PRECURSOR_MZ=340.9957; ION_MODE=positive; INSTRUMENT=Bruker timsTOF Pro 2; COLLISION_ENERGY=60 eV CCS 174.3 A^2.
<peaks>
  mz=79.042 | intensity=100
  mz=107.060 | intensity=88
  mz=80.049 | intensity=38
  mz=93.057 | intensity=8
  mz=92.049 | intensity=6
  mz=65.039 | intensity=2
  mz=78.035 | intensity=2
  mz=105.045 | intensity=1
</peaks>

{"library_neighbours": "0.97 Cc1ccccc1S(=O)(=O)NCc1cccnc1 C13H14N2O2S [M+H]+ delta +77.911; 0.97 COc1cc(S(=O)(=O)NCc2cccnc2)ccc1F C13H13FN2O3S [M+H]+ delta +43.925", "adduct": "[M+H]+", "formula": "C13H13BrN2O2S", "fragments": "107.060 C6H7N2+; 80.049 C5H6N+; 79.042 C5H5N+", "smiles": "Cc1cc(Br)cc(S(=O)(=O)NCc2cccnc2)c1", "name": "3-bromo-5-methyl-N-[(pyridin-3-yl)methyl]benzene-1-sulfonamide"}
